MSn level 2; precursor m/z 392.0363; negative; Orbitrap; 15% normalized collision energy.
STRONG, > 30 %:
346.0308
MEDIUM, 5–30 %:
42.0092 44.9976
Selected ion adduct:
[M+HCOO]-
Neutral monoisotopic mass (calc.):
347.0382
So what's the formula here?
C14H14BrN5O
Determine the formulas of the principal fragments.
346.0308 C14H13BrN5O-
Top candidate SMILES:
Cc1cc(-c2ccc(CNc3nnnn3C)o2)ccc1Br
